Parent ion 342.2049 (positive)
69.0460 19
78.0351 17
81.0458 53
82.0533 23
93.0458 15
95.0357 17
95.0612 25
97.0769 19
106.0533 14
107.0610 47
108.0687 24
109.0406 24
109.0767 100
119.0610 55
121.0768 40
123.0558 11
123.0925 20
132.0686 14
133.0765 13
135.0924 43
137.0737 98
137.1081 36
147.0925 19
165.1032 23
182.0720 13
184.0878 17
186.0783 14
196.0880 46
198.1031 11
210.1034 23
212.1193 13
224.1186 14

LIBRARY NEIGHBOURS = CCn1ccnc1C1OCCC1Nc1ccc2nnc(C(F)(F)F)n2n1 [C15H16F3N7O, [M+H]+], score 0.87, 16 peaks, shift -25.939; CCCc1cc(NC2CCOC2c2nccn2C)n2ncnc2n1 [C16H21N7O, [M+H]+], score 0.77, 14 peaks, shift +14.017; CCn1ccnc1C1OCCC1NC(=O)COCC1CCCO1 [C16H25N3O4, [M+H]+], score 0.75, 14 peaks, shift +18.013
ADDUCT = [M+H]+
NEUTRAL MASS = 341.1964
CANDIDATE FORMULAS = C15H28N5O2P (-1.3 ppm), C16H28ClN5O (-1.8 ppm), C17H23N7O (+3.6 ppm); 31 CHNOPSFCl formulas within 10 ppm
FORMULA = C17H23N7O
FRAGMENTS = 137.0737 C7H9N2O+; 119.0610 C7H7N2+; 109.0767 C6H9N2+
SMILES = c1nc2nc(CCC)cc(NC3CCOC3c3nccn3CC)n2n1
INSTRUMENT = Bruker timsTOF Pro 2
COLLISION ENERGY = 60 eV
CCS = 184.1
